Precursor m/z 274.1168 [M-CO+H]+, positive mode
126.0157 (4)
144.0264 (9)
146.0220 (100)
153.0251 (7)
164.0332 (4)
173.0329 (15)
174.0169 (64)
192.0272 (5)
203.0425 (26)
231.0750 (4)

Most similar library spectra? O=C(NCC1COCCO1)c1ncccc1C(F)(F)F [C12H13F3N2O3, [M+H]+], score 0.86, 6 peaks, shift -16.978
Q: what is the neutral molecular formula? C13H14F3N3O2
Putative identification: 3-methyl-4-[6-(trifluoromethyl)pyridine-2-carbonyl]-1,4-diazepan-2-one
Structure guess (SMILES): CC1C(=O)NCCCN1C(=O)c1cccc(C(F)(F)F)n1
Which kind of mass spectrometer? Bruker timsTOF Pro 2
Which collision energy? 40 eV
CCS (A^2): 159.1
